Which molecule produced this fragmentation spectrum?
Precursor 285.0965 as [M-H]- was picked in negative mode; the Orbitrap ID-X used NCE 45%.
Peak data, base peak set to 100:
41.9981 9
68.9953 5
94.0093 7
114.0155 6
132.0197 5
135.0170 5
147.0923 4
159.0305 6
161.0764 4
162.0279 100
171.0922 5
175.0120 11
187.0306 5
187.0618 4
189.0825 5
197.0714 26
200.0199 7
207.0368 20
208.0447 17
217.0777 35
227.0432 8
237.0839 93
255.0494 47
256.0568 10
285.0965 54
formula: C12H13F3N4O
smiles: CCC(C)C1=NN(c2ccc(C(F)(F)F)nn2)C(=O)C1
